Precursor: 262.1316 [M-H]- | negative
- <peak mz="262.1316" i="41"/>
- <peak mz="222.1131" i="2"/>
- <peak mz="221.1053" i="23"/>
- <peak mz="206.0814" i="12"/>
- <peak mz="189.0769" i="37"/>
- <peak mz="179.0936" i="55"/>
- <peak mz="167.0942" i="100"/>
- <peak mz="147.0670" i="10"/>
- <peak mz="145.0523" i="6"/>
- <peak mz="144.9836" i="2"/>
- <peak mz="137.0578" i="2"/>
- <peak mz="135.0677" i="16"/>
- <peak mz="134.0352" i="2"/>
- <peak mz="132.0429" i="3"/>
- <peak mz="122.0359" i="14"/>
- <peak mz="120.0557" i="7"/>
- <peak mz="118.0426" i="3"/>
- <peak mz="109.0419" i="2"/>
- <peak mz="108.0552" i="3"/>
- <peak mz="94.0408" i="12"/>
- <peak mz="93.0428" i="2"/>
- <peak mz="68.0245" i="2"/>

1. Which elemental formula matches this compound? C12H17N5O2
2. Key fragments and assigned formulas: 189.0769 C9H9N4O-; 179.0936 C8H11N4O-; 167.0942 C7H11N4O-
3. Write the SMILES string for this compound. COC1CC(c2ncn[nH]2)N(Cc2cc(C)no2)C1
4. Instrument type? Bruker timsTOF Pro 2
5. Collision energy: 20 eV
6. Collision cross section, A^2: 185.0
